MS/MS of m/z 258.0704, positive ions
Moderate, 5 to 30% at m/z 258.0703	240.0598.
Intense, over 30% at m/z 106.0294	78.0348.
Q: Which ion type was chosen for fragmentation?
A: [M+H]+
Q: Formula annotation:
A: C13H11N3OS
Q: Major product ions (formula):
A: 240.0598 C13H10N3S+, 106.0294 C6H4NO+, 78.0348 C5H4N+
Q: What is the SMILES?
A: Cc1sc(NC(=O)c2ccccn2)c(C#N)c1C
Q: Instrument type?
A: Bruker timsTOF Pro 2
Q: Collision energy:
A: stepped 20/40/60 eV
Q: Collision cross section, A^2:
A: 160.8
